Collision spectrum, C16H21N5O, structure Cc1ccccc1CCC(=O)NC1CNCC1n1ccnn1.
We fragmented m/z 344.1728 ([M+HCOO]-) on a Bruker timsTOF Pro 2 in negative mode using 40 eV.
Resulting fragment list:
<ms2>
  <Peak moz="124.088" h="100" label="C6H10N3-"/>
  <Peak moz="122.072" h="23" label="C6H8N3-"/>
  <Peak moz="143.051" h="17" label="C10H7O-"/>
  <Peak moz="81.046" h="14" label="C4H5N2-"/>
  <Peak moz="145.065" h="3" label="C10H9O-"/>
</ms2>
